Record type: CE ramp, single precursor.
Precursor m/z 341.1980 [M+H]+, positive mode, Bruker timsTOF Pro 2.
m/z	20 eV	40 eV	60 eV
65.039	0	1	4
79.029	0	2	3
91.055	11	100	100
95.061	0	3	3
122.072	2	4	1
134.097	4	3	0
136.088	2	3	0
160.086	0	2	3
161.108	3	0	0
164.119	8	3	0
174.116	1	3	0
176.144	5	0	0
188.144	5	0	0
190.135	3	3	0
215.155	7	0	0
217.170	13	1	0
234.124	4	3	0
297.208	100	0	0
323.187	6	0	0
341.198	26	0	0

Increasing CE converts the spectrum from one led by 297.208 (C18H25N4+) to one led by 91.055 (C7H7+).
Question: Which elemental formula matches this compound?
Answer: C19H24N4O2
Question: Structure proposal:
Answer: CCCC1CN(c2ccc(C(=O)O)nn2)CCN1Cc1ccccc1
Question: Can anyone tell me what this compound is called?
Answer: 6-(4-benzyl-3-propylpiperazin-1-yl)pyridazine-3-carboxylic acid
